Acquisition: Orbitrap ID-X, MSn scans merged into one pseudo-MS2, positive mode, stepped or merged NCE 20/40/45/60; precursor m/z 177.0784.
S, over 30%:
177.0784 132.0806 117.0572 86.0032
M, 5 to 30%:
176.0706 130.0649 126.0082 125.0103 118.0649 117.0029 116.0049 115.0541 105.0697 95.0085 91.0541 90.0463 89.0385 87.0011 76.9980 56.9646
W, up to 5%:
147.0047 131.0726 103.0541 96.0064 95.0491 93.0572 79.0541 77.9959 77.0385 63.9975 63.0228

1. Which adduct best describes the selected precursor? [M]+
2. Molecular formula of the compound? C10H11NO2
3. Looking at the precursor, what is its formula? C10H11NO2+
4. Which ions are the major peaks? 176.0706 C10H10NO2+; 132.0806 C9H10N+; 117.0572 C8H7N+; 90.0463 C7H6+; 89.0385 C7H5+
5. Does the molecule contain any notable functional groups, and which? carboxylic acid; aniline nitrogen; benzene ring
6. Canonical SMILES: O=C(O)c1ccc2c(c1)CCCN2
